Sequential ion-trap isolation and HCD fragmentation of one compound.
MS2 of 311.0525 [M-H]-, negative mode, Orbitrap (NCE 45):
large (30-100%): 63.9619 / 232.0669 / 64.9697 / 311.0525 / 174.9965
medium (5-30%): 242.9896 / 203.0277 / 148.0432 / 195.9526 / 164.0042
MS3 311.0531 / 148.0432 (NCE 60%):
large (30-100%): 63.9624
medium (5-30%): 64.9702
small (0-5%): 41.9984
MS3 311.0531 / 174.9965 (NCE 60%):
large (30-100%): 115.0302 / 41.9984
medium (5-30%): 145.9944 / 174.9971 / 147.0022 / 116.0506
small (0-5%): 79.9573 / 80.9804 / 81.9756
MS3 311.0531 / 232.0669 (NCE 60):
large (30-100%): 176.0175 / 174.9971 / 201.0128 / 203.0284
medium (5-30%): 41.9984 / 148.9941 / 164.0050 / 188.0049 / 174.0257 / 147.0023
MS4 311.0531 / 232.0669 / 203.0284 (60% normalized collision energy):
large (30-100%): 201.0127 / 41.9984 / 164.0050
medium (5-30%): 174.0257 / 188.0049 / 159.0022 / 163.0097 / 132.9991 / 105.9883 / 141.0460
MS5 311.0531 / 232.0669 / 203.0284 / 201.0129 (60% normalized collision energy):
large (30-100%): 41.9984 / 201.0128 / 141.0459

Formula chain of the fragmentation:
C13H15N2O3S2-, minus C8H5NOS gives C5H10NO2S-
Formula	C13H16N2O3S2
Smiles	n1(C)c(=O)sc2cc(S(=O)(=O)NC3CCCC3)ccc21
